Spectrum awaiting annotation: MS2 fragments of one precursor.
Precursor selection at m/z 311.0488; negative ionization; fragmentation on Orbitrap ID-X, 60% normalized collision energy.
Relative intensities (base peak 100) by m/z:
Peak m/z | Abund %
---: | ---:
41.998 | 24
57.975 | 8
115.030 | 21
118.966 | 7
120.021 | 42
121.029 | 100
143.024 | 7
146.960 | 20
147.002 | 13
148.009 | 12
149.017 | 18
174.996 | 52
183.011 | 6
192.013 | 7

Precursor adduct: [M-H]-. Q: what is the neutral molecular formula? C16H12N2O3S. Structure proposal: O(C)C(=O)c1ccc(C(=O)Nc2ccc3scnc3c2)cc1.
